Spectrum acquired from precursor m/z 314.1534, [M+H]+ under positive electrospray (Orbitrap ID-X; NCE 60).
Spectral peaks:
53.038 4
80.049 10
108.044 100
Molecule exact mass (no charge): 313.1460. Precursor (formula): C14H24N3O3S+. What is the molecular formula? C14H23N3O3S. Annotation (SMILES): CCCOc1ccc(CN2CCC(NS(C)(=O)=O)C2)cn1. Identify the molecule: N-{1-[(6-PROPOXYPYRIDIN-3-YL)METHYL]PYRROLIDIN-3-YL}METHANESULFONAMIDE.
